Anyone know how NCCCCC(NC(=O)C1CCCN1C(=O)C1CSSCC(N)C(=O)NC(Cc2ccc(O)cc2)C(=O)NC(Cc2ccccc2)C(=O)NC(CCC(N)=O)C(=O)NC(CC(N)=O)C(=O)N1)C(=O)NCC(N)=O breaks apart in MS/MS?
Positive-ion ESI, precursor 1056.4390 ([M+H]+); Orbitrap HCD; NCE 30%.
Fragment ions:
- DOMINANT (>30%): 129.1019 226.1547 276.1342 300.2027 [C13H26N5O3+] 323.0508
- INTERMEDIATE (5-30%): 120.0808 [C8H10N+] 295.0571
